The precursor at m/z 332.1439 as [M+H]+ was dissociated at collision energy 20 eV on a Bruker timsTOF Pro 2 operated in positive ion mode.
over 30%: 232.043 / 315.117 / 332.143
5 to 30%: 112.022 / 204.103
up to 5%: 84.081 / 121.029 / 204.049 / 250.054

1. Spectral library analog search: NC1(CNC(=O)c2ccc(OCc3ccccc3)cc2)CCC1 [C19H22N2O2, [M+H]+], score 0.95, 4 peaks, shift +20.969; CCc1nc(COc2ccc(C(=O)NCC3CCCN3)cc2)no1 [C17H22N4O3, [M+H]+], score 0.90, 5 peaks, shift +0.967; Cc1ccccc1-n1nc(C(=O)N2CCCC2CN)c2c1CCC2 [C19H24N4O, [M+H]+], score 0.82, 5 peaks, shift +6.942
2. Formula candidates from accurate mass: C9H23ClFN7OS (+2.7 ppm), C8H23FN7O2PS (+3.2 ppm), C17H21N3O2S (+3.6 ppm), C16H23ClFNO3 (+4.8 ppm), C19H22ClNO2 (+8.2 ppm); 52 CHNOPSFCl formulas within 10 ppm
3. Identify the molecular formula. C17H21N3O2S
4. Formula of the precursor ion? C17H22N3O2S+
5. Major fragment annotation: 315.117 C17H19N2O2S+; 232.043 C12H10NO2S+; 204.103 C12H14NO2+; 112.022 C5H6NS+
6. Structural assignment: Cc1nc(COc2cccc(C(=O)N3CCCC(N)C3)c2)cs1
